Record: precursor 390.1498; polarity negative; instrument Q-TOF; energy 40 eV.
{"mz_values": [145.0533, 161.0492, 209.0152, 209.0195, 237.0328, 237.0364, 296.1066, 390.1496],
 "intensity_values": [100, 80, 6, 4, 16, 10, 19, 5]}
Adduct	[M-H]-
Neutral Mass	391.1566
Precursor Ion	C19H24N3O4S-
Fragments	296.1066 C13H18N3O3S-; 237.0328 C10H9N2O3S-; 209.0152 C9H7NO3S-; 145.0533 C9H7NO-
Formula	C19H25N3O4S
Rdbe	9
Groups	lactam; tertiary amine; sulfonamide; benzene ring; furan
Smiles	Cc1ccc(CN(CCN(C)C)S(=O)(=O)c2ccc3c(c2)CCC(=O)N3)o1
